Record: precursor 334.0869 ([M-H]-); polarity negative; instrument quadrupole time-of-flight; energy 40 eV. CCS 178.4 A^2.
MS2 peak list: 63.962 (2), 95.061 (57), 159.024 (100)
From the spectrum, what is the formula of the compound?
C15H17N3O4S
Formula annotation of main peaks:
159.024 C5H7N2O2S-, 95.061 C5H7N2-
Which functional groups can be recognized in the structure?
carboxylic acid; aniline nitrogen; sulfonamide; benzene ring; imidazole
Any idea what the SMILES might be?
Cc1nc(S(=O)(=O)N2CCC(C(=O)O)c3ccccc32)cn1C
